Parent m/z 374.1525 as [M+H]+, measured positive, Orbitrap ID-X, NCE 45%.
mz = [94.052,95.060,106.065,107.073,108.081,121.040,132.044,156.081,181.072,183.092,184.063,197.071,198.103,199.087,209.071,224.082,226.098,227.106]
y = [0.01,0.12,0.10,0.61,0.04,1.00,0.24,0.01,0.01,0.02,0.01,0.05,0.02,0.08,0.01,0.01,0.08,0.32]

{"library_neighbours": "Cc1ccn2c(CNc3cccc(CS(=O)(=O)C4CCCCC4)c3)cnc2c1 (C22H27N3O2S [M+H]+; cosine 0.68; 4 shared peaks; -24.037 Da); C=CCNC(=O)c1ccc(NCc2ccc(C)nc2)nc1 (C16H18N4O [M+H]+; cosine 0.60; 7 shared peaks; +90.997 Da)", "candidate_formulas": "C19H23N3O3S (-2.1 ppm), C11H25ClFN7O2S (-2.9 ppm), C19H21ClFN5 (-4.6 ppm); 45 CHNOPSFCl formulas within 5 ppm", "formula": "C19H23N3O3S", "precursor_ion": "C19H24N3O3S+", "fragments": "132.044 C8H6NO+; 121.040 C6H5N2O+; 107.073 C7H9N+", "groups": "sulfone, urea, benzene ring, pyridine", "smiles": "c1(NC(=O)Nc2cccc(CS(=O)(=O)C3CCCCC3)c2)cccnc1"}
